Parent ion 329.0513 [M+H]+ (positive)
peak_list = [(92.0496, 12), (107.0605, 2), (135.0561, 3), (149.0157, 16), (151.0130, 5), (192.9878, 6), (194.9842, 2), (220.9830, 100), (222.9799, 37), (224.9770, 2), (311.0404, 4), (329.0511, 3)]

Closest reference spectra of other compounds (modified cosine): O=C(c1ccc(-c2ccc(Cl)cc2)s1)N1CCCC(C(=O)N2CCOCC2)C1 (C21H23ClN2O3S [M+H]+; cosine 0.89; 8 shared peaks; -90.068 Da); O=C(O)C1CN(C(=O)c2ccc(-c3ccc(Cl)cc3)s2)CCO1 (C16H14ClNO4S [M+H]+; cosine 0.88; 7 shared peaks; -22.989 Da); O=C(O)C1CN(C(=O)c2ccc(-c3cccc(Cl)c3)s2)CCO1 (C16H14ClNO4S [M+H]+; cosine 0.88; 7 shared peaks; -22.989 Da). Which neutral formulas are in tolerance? C9H15Cl2FN6S (+0.1 ppm), C17H13ClN2OS (+1.0 ppm), C9H14ClF5N2OS (+1.4 ppm), C10H10ClFN8S (+5.7 ppm), C15H6F2N4O3 (+9.8 ppm); 104 CHNOPSFCl formulas within 10 ppm. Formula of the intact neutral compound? C17H13ClN2OS. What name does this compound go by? 5-(4-chlorophenyl)-N-[(pyridin-3-yl)methyl]thiophene-2-carboxamide. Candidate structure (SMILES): c1cc(-c2ccc(Cl)cc2)sc1C(=O)NCc1cccnc1. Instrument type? Bruker timsTOF Pro 2. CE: 40 eV. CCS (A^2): 187.3.
